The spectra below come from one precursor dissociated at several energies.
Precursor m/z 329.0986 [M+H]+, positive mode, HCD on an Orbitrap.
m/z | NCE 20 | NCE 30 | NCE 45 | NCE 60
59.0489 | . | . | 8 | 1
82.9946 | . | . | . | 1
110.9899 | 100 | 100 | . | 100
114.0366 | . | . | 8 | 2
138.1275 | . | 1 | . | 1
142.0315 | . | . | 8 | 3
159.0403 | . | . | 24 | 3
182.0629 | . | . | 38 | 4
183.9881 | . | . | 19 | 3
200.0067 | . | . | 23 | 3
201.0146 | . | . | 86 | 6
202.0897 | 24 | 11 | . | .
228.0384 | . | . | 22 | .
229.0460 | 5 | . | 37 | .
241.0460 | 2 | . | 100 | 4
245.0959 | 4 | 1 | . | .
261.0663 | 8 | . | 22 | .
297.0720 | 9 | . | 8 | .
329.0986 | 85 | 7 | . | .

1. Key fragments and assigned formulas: 241.0460 C10H13N2OS2+; 229.0460 C9H13N2OS2+; 228.0384 C9H12N2OS2+; 202.0897 C9H16NO2S+; 182.0629 C9H12NOS+; 110.9899 C5H3OS+
2. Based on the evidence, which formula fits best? C14H20N2O3S2
3. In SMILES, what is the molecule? O=C(NCC1CCN(S(=O)(=O)C2CC2)CC1)c1ccsc1
